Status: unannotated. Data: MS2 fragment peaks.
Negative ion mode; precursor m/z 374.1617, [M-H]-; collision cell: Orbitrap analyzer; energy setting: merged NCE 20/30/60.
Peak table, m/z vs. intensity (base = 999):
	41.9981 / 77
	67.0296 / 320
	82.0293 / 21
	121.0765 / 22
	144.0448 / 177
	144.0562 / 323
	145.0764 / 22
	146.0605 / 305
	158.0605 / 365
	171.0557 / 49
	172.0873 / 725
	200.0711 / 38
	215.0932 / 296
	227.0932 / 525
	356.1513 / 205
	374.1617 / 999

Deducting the [M-H]- adduct from the precursor gives 374.1617 + 1.0073 = 375.1690 Da.
Exam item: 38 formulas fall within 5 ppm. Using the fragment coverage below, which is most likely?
C16H22ClN9 +0.8 ppm, 91%
C21H21N5O2 -1.5 ppm, 100%
C12H23FN9O2P -1.8 ppm, 100%
C13H23ClFN9O -2.2 ppm, 90%
C18H22FN5O3 -4.5 ppm, 100%
Equal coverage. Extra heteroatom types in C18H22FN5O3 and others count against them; C21H21N5O2 stands (-1.5 ppm, RDBE 14).
Top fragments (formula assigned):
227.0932 C12H11N4O-, loss of C9H9NO
172.0873 C10H10N3-, loss of C11H10N2O2
158.0605 C10H8NO-, loss of C11H12N4O
144.0562 C8H6N3-, loss of C13H14N2O2
67.0296 C3H3N2-, loss of C18H17N3O2
Bond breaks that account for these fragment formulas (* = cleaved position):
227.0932 *CCC(=O)NCc1ccc(-n2ccnc2)nc1
158.0605 *CC1Cc2ccccc2NC1=O
144.0562 *c1ccc(-n2ccnc2)nc1
67.0296 *n1ccnc1
Note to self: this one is O=C(CCC1Cc2ccccc2NC1=O)NCc1ccc(-n2ccnc2)nc1, C21H21N5O2.
Stereoisomers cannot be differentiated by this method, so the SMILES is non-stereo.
